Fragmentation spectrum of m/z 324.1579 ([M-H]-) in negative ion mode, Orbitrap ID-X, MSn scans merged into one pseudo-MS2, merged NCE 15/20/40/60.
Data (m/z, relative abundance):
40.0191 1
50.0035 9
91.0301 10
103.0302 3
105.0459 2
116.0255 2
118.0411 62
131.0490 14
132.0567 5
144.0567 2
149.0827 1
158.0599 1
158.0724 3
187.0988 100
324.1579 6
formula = C16H19N7O
smiles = CCn1cc(NC(=O)N2CCN(c3ccc(C#N)cn3)CC2)cn1
